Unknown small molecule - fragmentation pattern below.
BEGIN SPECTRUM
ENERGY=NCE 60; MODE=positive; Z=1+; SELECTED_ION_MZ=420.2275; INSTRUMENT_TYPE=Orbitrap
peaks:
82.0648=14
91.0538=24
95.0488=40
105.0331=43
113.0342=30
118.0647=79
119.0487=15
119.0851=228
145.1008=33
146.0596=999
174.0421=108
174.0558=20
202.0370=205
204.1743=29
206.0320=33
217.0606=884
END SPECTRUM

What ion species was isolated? [M+H]+. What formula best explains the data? C25H29N3O3. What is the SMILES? Cc1ccc(CC2CCN(C(=O)c3ccc(C4(C)NC(=O)NC4=O)cc3)CC2)cc1C.
